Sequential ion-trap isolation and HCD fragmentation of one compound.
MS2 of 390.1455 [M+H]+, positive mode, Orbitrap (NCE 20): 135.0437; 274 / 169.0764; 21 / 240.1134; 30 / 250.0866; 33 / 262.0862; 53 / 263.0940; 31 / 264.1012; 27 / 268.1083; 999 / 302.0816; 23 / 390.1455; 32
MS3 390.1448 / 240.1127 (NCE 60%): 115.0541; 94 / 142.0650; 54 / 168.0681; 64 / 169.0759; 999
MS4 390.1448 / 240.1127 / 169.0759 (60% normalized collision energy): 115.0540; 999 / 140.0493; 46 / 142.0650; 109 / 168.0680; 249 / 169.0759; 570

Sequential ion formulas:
C22H20N3O4+, minus C8H6O3 gives C14H14N3O+, minus C3H5NO gives C11H9N2+
Suggest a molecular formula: C22H19N3O4
State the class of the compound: Indoles and derivatives / Pyridoindoles
Which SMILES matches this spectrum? CN1CC(=O)N2C(Cc3c([nH]c4ccccc34)C2c2ccc3c(c2)OCO3)C1=O
Which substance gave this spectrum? Tadalafil
